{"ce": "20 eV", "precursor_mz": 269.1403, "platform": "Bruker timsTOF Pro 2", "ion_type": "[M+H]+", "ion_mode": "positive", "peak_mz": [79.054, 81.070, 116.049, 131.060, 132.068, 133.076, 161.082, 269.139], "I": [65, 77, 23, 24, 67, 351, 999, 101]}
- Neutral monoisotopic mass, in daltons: 268.1324
- Write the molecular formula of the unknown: C15H16N4O
- Structure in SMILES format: C#CCCCCC(=O)Nc1ccccc1-n1ccnn1
